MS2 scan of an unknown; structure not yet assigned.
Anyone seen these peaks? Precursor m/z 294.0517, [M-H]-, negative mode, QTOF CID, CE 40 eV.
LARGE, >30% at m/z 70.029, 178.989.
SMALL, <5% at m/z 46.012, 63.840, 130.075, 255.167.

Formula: C12H13ClF3NO2
Smiles: CC(CCO)NC(=O)c1cc(Cl)cc(C(F)(F)F)c1
Name: 3-chloro-N-[(2R)-4-hydroxybutan-2-yl]-5-(trifluoromethyl)benzamide
